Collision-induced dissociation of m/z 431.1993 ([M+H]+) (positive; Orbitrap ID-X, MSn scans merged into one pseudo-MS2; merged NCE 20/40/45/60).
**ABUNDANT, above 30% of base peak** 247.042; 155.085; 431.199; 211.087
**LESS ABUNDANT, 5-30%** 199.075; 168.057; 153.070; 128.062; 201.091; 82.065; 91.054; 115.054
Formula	C23H30N2O4S
Fragments	247.042 C13H11O3S+; 168.057 C12H8O+; 155.085 C12H11+; 153.070 C12H9+; 82.065 C5H8N+
Smiles	COC1CCN(C2CCN(S(=O)(=O)c3ccc(Oc4cccc(C)c4)cc3)CC2)C1
